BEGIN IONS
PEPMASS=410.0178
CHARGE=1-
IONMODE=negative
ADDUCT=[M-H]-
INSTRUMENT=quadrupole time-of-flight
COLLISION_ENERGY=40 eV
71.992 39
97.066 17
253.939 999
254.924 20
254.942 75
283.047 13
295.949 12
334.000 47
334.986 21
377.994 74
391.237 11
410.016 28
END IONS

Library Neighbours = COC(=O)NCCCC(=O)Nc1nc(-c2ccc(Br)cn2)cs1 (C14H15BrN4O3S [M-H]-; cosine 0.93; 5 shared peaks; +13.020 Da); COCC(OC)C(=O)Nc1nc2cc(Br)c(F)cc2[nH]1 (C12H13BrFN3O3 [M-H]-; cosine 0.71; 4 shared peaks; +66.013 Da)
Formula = C16H18BrN3O3S
Precursor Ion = C16H17BrN3O3S-
Neutral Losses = CH4O (methanol) to 377.994
Smiles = COC(=O)CC(C)(C)CC(=O)Nc1nc(-c2ccc(Br)cn2)cs1
Name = methyl 4-{[4-(5-bromopyridin-2-yl)-1,3-thiazol-2-yl]carbamoyl}-3,3-dimethylbutanoate
